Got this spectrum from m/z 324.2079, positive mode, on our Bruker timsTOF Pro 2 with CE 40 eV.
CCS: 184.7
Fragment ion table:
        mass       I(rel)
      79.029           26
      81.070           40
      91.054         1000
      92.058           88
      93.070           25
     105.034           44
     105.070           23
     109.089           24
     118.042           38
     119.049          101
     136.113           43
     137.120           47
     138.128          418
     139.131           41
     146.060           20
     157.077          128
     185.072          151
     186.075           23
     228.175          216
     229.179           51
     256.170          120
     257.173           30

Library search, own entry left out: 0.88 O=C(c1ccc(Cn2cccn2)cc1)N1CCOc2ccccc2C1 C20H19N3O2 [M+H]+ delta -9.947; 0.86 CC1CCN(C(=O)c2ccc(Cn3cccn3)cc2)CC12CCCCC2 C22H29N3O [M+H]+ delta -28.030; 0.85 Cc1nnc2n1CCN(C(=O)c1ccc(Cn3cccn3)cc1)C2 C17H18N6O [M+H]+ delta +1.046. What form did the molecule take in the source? [M+H]+. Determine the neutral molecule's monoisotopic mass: 323.1998. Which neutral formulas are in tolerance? C20H25N3O (+2.7 ppm), C14H27F2N3O3 (-4.4 ppm), C16H31ClFNO2 (-6.5 ppm), C13H22FN9 (+7.4 ppm); 16 CHNOPSFCl formulas within 10 ppm. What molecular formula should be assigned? C20H25N3O. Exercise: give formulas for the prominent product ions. 228.175 C16H22N+; 185.072 C11H9N2O+; 157.077 C10H9N2+; 138.128 C9H16N+; 91.054 C7H7+. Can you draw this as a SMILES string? O=C(c1ccc(Cn2cccn2)cc1)N1CCCC2CCCCC21.
